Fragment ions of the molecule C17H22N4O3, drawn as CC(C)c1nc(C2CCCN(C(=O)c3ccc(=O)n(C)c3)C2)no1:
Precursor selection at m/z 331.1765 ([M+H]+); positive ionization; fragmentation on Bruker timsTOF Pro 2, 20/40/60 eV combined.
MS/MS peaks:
95.014:74
108.045:67 <C6H6NO+>
136.040:999 <C7H6NO2+>
222.124:77 <C11H16N3O2+>
261.135:60 <C13H17N4O2+>
331.177:178 <C17H23N4O3+>
Collision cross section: 183.6
